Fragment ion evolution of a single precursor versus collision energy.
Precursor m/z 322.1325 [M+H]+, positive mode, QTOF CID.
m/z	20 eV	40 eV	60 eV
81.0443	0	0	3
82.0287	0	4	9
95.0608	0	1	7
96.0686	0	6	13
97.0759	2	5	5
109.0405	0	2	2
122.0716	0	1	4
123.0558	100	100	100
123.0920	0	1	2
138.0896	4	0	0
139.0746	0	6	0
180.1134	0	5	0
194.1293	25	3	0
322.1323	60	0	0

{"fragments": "194.1293 C10H16N3O+, 123.0558 C6H7N2O+, 96.0686 C5H8N2+", "formula": "C16H20ClN3O2", "smiles": "CCC(CNC(=O)c1cn(C)nc1C)Oc1ccccc1Cl"}
